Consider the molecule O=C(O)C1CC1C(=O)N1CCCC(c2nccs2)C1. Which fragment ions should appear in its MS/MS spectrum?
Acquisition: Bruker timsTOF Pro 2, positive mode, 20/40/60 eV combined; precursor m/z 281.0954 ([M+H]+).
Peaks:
281.0959 100 C13H17N2O3S+
263.0854 62 C13H15N2O2S+
169.0799 19 C8H13N2S+
152.0532 57 C8H10NS+
140.0533 33 C7H10NS+
137.0299 14 C7H7NS+
113.0241 15 C5H5O3+
98.0064 13 C4H4NS+
